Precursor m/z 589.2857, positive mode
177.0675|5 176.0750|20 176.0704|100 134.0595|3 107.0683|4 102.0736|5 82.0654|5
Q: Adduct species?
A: [2M+H]+
Q: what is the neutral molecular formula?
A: C15H19FN2O3
Q: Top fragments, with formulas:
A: 176.0750 C10H9FN2+, 176.0704 C10H10NO2+, 82.0654 C5H8N+
Q: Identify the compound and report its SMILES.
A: CC(=O)NCc1ccc(C(=O)N2CC(F)CC2CO)cc1
Q: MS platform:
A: Bruker timsTOF Pro 2
Q: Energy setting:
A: 60 eV
